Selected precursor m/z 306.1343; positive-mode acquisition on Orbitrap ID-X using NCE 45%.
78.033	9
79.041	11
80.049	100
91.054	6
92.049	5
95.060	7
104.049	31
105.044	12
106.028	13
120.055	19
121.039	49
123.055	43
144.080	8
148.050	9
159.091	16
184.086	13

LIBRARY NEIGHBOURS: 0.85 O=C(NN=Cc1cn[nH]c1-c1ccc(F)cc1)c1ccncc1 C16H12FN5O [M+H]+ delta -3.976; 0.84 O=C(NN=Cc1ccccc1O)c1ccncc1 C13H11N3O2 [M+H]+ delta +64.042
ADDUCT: [M+H]+
FORMULA: C17H15N5O
FRAGMENTS: 159.091 C10H11N2+; 123.055 C6H7N2O+; 121.039 C6H5N2O+; 120.055 C6H6N3+; 80.049 C5H6N+
GROUPS: amide; benzene ring; pyridine; pyrazole
SMILES: Cc1cn(-c2ccccc2)nc1C=NNC(=O)c1ccncc1
